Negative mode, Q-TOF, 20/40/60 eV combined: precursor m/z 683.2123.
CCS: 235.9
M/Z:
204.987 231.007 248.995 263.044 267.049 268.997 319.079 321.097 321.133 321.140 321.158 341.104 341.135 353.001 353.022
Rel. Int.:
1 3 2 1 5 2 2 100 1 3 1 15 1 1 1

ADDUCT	[2M-H]-
FORMULA	C15H14F4N4O
FRAGMENTS	321.097 C15H12F3N4O-
RDBE	9
GROUPS	amide, benzene ring, piperidine, trifluoromethyl, aryl fluoride
SMILES	n1c[nH]nc1C1CCCCN1C(=O)c1cc(C(F)(F)F)ccc1F
NAME	1-[2-fluoro-5-(trifluoromethyl)benzoyl]-2-(1H-1,2,4-triazol-3-yl)piperidine
